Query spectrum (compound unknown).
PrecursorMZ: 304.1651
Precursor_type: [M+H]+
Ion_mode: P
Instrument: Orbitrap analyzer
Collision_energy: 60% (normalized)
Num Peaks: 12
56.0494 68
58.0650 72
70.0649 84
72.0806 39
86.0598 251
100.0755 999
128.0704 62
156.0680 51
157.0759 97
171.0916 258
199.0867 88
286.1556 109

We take [M+H]+, so the intact neutral weighs 304.1651 - 1.0073 = 303.1578 Da.
Note: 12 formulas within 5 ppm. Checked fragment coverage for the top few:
C16H21N3O3 -1.5 ppm, 100%
C10H22N7O2P +1.9 ppm, 91%
C9H18FN9O2 +3.5 ppm, 95%
C9H21N9OS -3.8 ppm, 74%
The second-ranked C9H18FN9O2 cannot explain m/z 286.1556, whereas C16H21N3O3 assigns it as C16H20N3O2+.
Result: C16H21N3O3 explains the most MS/MS signal at -1.5 ppm, RDBE 8.
Sub-formulas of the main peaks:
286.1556 C16H20N3O2+, loss of water (H2O)
199.0867 C12H11N2O+, loss of C4H11NO2
171.0916 C11H11N2+, loss of C5H11NO3
157.0759 C10H9N2+, loss of C6H13NO3
100.0755 C5H10NO+, loss of C11H12N2O2; methylene-morpholinium
86.0598 C4H8NO+, loss of C12H14N2O2
70.0649 C4H8N+, loss of C12H14N2O3
58.0650 C3H8N+, loss of C13H14N2O3
56.0494 C3H6N+, loss of C13H16N2O3
Bond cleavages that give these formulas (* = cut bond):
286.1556 *C(CC)c1nc2ccccc2n1CC(=O)N1CCOCC1
199.0867 *C(=O)Cn1c(C(*)CC)nc2ccccc21
171.0916 *Cn1c(C(*)CC)nc2ccccc21
157.0759 *C(CC)c1nc2ccccc2n1*
It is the C16H21N3O3 compound drawn as CCC(O)c1nc2ccccc2n1CC(=O)N1CCOCC1.
Remember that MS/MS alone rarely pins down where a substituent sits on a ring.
